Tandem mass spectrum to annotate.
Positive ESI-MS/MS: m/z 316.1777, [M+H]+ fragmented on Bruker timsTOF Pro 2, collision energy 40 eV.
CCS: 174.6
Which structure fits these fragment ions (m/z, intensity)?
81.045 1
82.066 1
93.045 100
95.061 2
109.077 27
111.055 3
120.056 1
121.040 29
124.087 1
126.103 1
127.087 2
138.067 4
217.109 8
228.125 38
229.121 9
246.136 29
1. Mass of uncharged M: 315.1695
2. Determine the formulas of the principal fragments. 246.136 C12H16N5O+, 228.125 C12H14N5+, 138.067 C6H8N3O+, 121.040 C6H5N2O+, 109.077 C6H9N2+, 93.045 C5H5N2+
3. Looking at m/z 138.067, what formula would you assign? C6H8N3O+
4. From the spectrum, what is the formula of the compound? C16H21N5O2
5. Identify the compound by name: 2-methyl-5-{3-[5-(propan-2-yl)-1,2,4-oxadiazol-3-yl]piperidine-1-carbonyl}pyrazine
6. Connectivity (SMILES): Cc1cnc(C(=O)N2CCCC(c3noc(C(C)C)n3)C2)cn1
